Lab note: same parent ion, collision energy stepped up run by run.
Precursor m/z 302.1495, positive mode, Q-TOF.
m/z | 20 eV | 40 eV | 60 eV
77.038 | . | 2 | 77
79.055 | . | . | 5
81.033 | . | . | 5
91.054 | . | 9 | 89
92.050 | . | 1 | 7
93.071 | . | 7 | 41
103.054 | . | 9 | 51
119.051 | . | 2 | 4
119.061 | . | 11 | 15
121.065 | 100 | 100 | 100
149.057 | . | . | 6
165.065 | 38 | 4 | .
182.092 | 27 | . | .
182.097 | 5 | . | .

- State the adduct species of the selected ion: [M+H]+
- Dominant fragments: 182.092 C8H12N3O2+; 165.065 C8H9N2O2+; 121.065 C8H9O+; 119.061 C7H7N2+; 103.054 C8H7+; 93.071 C7H9+; 91.054 C7H7+; 77.038 C6H5+
- Give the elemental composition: C16H19N3O3
- Tentative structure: O=C(NC1CCCc2occc21)c1c[nH]nc1C1CCOC1
- What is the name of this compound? 3-(oxolan-3-yl)-N-(4,5,6,7-tetrahydro-1-benzofuran-4-yl)-1H-pyrazole-4-carboxamide
